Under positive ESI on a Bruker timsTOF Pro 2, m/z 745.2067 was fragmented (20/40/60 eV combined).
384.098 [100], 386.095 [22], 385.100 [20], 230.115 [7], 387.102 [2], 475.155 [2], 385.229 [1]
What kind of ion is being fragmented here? [2M+Na]+
Chemical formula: C19H20ClNO4
MS2 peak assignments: 230.115 C12H17NNaO2+
Structure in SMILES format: COc1cc2c(cc1OC)CCN(C(=O)c1cc(Cl)ccc1O)CC2
Which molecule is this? 4-chloro-2-(7,8-dimethoxy-2,3,4,5-tetrahydro-1H-3-benzazepine-3-carbonyl)phenol
